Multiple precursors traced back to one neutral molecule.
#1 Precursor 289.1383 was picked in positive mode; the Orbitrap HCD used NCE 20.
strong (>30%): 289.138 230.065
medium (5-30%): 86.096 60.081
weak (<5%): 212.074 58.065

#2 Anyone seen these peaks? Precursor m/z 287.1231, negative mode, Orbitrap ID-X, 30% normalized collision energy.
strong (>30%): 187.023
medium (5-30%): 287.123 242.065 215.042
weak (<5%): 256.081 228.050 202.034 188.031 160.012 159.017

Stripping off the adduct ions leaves 288.1310 from 289.1383 as [M+H]+, 288.1304 from 287.1231 as [M-H]-.
State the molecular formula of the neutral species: C11H15F3N6. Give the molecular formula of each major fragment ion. from the [M-H]- precursor, 242.065 C9H7F3N5-, 228.050 C8H5F3N5-, 215.042 C7H4F3N5-, 187.023 C6H2F3N4-. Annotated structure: CCN(C)CCNc1ccc2nnc(C(F)(F)F)n2n1.
